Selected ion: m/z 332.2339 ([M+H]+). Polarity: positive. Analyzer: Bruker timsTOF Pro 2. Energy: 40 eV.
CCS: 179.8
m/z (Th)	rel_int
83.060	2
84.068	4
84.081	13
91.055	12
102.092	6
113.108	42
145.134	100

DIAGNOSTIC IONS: 91.055 = benzyl/tropylium
FORMULA: C19H29N3O2
SMILES: COCCN1CCN(C(=O)NC(Cc2ccccc2)C2CC2)CC1
